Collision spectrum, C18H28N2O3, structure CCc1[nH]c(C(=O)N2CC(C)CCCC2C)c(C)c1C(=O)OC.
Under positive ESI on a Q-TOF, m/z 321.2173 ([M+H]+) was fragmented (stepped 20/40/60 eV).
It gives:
-----
106.066 6
126.128 6
128.144 64
134.060 7
154.123 54
162.056 10
194.082 67
321.218 100
-----
CCS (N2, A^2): 178.2
